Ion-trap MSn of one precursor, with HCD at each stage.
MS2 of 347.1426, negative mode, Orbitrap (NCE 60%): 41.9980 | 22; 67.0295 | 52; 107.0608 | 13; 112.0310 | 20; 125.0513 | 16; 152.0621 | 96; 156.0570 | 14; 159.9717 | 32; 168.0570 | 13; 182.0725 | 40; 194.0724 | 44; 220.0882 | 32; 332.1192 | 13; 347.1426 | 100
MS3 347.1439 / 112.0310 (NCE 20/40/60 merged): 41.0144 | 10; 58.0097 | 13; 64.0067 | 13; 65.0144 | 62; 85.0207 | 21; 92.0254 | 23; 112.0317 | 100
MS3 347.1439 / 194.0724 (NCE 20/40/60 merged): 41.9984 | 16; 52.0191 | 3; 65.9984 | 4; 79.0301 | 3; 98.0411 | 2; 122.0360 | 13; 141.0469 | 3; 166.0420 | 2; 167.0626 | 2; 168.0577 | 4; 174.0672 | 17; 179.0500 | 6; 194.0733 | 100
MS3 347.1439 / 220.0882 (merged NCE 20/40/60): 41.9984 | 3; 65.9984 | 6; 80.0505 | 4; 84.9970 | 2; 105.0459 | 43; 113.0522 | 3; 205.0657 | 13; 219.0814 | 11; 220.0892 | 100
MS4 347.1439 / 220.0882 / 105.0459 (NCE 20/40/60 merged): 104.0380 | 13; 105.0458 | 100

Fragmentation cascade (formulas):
C16H17F2N6O-, minus C12H14FN3O gives C4H3FN3-
1. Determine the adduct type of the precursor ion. [M-H]-
2. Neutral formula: C16H18F2N6O
3. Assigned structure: CCc1nc(N2CC3CN(c4ncc(F)cn4)CC3C2)[nH]c(=O)c1F
